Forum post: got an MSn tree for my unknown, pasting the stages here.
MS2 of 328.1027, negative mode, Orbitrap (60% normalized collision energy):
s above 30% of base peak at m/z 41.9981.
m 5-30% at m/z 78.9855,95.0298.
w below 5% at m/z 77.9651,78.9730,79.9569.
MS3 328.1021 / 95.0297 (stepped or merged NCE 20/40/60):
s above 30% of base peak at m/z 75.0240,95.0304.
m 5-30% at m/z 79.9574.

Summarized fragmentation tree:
C15H19FNO4S-, minus C9H15NO4S gives C6H4F-
{"adduct": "[M-H]-", "formula": "C15H20FNO4S", "smiles": "O=C(CCC1CCCOC1)NS(=O)(=O)Cc1cccc(F)c1"}
